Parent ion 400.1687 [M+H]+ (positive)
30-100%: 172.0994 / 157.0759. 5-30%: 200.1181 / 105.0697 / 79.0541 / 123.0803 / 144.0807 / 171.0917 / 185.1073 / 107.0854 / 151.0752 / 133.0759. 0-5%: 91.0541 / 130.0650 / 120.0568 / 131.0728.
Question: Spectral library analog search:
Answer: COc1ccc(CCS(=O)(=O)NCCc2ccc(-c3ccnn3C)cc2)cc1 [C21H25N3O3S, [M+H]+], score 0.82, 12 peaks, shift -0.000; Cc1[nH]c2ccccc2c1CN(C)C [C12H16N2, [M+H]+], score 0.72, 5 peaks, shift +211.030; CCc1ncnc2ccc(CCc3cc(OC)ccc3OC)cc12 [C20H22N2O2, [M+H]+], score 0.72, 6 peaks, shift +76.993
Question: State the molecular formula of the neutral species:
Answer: C21H25N3O3S
Question: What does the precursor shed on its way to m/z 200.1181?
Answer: C9H12O3S
Question: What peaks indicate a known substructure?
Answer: 91.0541 = benzyl/tropylium
Question: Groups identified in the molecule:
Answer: methoxy; sulfonamide; benzene ring; pyrazole
Question: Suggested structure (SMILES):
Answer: COc1cc(C)c(C)cc1S(=O)(=O)NCCc1ccc(-c2ccnn2C)cc1
Question: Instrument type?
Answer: Orbitrap ID-X
Question: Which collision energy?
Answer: NCE 60
